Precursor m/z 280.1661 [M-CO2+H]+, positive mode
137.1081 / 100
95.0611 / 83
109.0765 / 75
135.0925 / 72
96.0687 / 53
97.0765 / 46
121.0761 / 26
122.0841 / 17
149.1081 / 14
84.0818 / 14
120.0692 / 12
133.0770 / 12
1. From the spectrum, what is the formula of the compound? C15H21N3O5
2. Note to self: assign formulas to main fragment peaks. 137.1081 C8H13N2+; 135.0925 C8H11N2+; 122.0841 C7H10N2+; 121.0761 C7H9N2+; 109.0765 C6H9N2+; 97.0765 C5H9N2+; 96.0687 C5H8N2+; 95.0611 C5H7N2+
3. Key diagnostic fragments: 84.0818 = tetrahydropyridinium (piperidine type)
4. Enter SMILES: Cc1nc(C2CCCN(C(=O)OC3CCOC3)C2)[nH]c1C(=O)O
5. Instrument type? Bruker timsTOF Pro 2
6. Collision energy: 60 eV
7. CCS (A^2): 164.8
